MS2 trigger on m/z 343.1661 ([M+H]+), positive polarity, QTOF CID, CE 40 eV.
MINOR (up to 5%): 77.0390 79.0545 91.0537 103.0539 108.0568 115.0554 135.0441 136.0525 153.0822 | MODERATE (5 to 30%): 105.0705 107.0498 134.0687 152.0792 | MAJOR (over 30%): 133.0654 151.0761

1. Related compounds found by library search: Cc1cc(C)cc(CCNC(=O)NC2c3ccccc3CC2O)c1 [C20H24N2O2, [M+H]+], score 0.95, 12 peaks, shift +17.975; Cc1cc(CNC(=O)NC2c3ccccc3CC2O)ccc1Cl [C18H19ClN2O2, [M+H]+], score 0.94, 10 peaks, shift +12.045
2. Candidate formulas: C20H18N6 (-1.4 ppm), C19H22N2O4 (+2.5 ppm), C19H22F4O (-5.4 ppm), C12H27N2O7P (+9.5 ppm); 56 CHNOPSFCl formulas within 10 ppm
3. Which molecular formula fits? C19H22N2O4
4. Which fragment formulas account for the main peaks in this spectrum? 151.0761 C9H11O2+; 136.0525 C8H8O2+; 133.0654 C9H9O+; 115.0554 C9H7+; 107.0498 C7H7O+; 105.0705 C8H9+; 91.0537 C7H7+
5. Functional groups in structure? alcohol; methoxy; urea; benzene ring
6. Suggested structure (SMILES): COc1ccc(CNC(=O)NC2c3ccccc3CC2O)cc1OC
